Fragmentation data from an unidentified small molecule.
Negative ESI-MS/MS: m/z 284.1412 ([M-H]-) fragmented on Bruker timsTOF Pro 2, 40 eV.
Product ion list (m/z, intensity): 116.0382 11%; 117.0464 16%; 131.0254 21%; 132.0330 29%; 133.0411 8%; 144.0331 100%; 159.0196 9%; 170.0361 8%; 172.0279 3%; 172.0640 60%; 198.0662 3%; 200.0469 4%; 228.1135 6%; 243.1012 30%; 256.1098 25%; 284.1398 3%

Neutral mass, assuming [M-H]-: 284.1412 + 1.0073 = 285.1485 Da.
Formula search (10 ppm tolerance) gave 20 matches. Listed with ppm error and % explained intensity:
C16H19N3O2 +2.6 ppm, 99%
C11H20ClN7 +5.6 ppm, 79%
C9H16FN9O +8.0 ppm, 88%
Fragment-based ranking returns C16H19N3O2; error = +2.6 ppm, RDBE = 9.
Product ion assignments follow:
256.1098 C14H14N3O2-, loss of ethylene (C2H4)
243.1012 C13H13N3O2-, loss of C3H5
172.0640 C10H8N2O-, loss of C6H10NO
144.0331 C8H4N2O-, loss of C8H14NO
132.0330 C7H4N2O-, loss of C9H14NO
131.0254 C7H3N2O-, loss of C9H15NO
117.0464 C7H5N2-, loss of C9H13NO2
Cleavage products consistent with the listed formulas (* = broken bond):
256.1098 *C(=C)CNC(=O)c1ccc2[nH]c(=O)n(C3CC3)c2c1
243.1012 *n1c(=O)[nH]c2ccc(C(=O)NCC(=C)CC)cc21
172.0640 *c1ccc2[nH]c(=O)n(C3CC3)c2c1
132.0330 *c1ccc2[nH]c(=O)n(*)c2c1
Solution: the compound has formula C16H19N3O2 and SMILES C=C(CC)CNC(=O)c1ccc2[nH]c(=O)n(C3CC3)c2c1.
